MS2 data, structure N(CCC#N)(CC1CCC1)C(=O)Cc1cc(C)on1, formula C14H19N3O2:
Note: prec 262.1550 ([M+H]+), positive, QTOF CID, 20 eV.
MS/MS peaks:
intense: 96.0448 [C5H6NO+], 124.0399 [C6H6NO2+], 139.1236 [C8H15N2+], 194.0931 [C9H12N3O2+], 262.1553 [C14H20N3O2+]
moderate: 98.0968 [C6H12N+], 123.0556 [C6H7N2O+], 176.0825 [C9H10N3O+]
CCS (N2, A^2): 161.4
